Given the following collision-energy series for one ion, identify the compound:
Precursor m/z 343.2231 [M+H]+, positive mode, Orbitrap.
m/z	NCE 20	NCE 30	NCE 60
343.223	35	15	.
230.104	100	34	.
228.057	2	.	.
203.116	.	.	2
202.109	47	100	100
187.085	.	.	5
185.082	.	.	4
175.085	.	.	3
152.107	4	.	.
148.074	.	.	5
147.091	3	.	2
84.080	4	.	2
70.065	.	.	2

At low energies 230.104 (C11H12N5O+) dominates the spectrum; 202.109 (C10H12N5+) does so at high energies.
{"formula": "C18H26N6O", "smiles": "Cn1cnc2c(N3CCCC3C(=O)NCC3CCCCC3)ncnc21"}
